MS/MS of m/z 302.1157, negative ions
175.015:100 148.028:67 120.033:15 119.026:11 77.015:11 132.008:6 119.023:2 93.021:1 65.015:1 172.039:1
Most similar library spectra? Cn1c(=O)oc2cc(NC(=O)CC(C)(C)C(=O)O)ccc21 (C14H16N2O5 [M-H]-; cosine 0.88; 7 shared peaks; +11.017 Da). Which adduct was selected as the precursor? [M-H]-. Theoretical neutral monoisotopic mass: 303.1219. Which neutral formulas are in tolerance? C10H20F3N3O2S (+0.5 ppm), C18H16F3N (-1.7 ppm), C15H17N3O4 (+3.5 ppm), C15H20ClF2NO (+9.3 ppm); 36 CHNOPSFCl formulas within 10 ppm. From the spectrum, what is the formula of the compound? C15H17N3O4. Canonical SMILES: C1(C(=O)Nc2ccc3c(c2)oc(=O)n3C)CC(=O)N(CC)C1. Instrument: Bruker timsTOF Pro 2. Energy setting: 60 eV. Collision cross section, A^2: 177.1.
